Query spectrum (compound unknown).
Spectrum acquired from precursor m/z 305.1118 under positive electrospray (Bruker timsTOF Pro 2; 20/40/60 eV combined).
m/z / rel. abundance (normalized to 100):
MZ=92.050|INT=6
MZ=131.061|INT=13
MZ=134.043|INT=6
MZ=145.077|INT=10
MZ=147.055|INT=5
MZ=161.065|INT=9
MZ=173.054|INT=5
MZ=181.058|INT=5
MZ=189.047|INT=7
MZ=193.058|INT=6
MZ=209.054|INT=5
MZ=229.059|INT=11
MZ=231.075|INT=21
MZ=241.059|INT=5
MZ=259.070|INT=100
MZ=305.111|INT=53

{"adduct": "[M+H]+", "precursor_ion": "C13H16F3N2O3+", "formula": "C13H15F3N2O3", "smiles": "CCOC(=O)c1cccnc1N1CCOC(C(F)(F)F)C1"}
